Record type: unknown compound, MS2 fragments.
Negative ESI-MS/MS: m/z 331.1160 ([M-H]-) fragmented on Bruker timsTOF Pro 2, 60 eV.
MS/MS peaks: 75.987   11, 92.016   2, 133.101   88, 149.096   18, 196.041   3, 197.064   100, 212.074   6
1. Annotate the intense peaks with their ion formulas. 212.074 C10H14NO2S-, 197.064 C10H13O2S-, 133.101 C10H13-, 75.987 CH2NOS-
2. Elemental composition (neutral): C14H24N2O3S2
3. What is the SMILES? c1(S(=O)(=O)NCCN=S(C)(C)=O)ccc(C(C)(C)C)cc1
